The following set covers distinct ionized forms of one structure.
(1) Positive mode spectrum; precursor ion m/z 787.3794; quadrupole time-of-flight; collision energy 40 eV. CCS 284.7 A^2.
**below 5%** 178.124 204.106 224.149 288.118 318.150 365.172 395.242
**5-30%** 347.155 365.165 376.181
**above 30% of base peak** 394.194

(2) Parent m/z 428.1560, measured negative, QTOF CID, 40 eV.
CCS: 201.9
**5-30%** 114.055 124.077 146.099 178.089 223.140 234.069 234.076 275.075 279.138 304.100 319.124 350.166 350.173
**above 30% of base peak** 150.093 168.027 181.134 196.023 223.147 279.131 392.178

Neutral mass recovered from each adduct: 393.1861 from 787.3794 as [2M+H]+, 393.1866 from 428.1560 as [M+Cl]-.
What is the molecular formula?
C20H25F2N3O3
What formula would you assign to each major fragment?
from the [M+Cl]- precursor, 392.178 C20H24F2N3O3-; 279.131 C15H17F2N2O-; 181.134 C10H17N2O-; 168.027 C8H4F2NO-; 124.077 C7H10NO-
Resolved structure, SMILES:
CC(=O)NCC12CC(C(=O)NCc3cc(F)cc(F)c3)(C1)C1(CCNCC1)O2
